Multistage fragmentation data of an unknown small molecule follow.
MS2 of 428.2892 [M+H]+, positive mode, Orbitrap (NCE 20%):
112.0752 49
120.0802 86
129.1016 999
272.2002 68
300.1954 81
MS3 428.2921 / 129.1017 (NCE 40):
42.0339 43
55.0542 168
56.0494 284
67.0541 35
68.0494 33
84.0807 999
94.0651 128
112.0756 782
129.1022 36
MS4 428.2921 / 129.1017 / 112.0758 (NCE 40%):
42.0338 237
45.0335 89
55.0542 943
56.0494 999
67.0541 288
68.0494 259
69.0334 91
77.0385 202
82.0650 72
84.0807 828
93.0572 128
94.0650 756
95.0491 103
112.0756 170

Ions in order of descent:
C25H38N3O3+, minus C19H25NO2 gives C6H13N2O+, minus H3N gives C6H10NO+
Formula: C25H37N3O3
Class: Carboxylic acids and derivatives
Smiles: c1ccccc1CC(NC(=O)C1CCC(C(C)C)CC1)C(=O)N1CCC(C(N)=O)CC1
